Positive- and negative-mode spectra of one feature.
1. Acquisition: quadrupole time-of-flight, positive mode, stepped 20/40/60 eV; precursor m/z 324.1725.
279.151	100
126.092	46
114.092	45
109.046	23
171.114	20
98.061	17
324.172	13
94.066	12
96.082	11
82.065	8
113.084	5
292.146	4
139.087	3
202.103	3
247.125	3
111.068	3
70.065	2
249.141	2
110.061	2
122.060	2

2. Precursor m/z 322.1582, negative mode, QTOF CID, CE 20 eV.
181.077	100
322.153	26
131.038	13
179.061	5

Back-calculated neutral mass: 323.1652 from 324.1725 as [M+H]+; 323.1655 from 322.1582 as [M-H]-.
Which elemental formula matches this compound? C16H22FN3O3
Fragment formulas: from the [M+H]+ precursor, 279.151 C15H20FN2O2+; 171.114 C8H15N2O2+; 126.092 C7H12NO+; 114.092 C6H12NO+; 109.046 C7H6F+
SMILES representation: C1CCC(COC)(C(N)=O)N1CC(=O)NCc1ccccc1F
